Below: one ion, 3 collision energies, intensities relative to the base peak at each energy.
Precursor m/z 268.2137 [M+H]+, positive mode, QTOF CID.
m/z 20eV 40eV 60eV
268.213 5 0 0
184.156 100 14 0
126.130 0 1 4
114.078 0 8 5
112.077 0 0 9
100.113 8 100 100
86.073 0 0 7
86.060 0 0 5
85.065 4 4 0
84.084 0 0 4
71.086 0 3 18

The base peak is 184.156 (C8H18N5+) when the collision energy is low and 100.113 (C6H14N+) when it is high.
{"fragments": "184.156 C8H18N5+; 100.113 C6H14N+; 71.086 C5H11+", "formula": "C13H25N5O", "smiles": "CC(C)CC(=O)N(CCc1nn[nH]n1)CC(C)(C)C", "name": "N-(2,2-dimethylpropyl)-3-methyl-N-[2-(2H-1,2,3,4-tetrazol-5-yl)ethyl]butanamide"}
